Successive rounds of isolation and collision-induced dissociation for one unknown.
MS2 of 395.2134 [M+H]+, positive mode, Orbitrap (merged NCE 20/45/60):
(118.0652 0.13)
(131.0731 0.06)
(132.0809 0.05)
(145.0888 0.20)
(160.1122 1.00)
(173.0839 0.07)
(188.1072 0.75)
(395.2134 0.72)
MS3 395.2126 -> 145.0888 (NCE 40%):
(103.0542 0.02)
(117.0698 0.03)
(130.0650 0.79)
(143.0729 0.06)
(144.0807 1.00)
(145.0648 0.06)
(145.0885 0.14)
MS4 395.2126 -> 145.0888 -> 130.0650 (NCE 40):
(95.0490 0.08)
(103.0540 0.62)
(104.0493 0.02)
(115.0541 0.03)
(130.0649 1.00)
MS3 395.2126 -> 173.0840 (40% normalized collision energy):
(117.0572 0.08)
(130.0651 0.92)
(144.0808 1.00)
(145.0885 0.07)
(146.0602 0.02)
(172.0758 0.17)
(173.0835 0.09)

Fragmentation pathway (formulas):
C24H28FN2O2+ -(C14H17FNO2)-> C10H11N+ -(CH3)-> C9H8N+
C24H28FN2O2+ -(C13H17FNO)-> C11H11NO+
Formula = C24H27FN2O2
Smiles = CC1(C)C(=O)N(CCN2CCC(C(=O)c3ccc(F)cc3)CC2)c2ccccc21
